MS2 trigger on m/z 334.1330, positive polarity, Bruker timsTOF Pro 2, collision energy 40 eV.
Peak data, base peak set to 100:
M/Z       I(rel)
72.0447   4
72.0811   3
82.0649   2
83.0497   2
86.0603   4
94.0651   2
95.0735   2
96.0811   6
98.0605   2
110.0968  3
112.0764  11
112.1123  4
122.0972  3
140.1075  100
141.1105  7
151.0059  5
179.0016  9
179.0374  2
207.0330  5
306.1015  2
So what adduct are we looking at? [M+H]+
What's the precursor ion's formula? C17H21ClN3O2+
Propose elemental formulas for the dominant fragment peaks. 179.0016 C8H4ClN2O+, 151.0059 C7H4ClN2+, 140.1075 C8H14NO+, 112.0764 C6H10NO+, 96.0811 C6H10N+
Which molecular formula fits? C17H20ClN3O2
functional_groups: amide, tertiary amine, nitrile, benzene ring, aryl chloride
Can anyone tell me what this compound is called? N-(3-chloro-4-cyanophenyl)-3-{5-oxa-8-azaspiro[2.6]nonan-8-yl}propanamide
Translate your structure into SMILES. N#Cc1ccc(NC(=O)CCN2CCOCC3(CC3)C2)cc1Cl
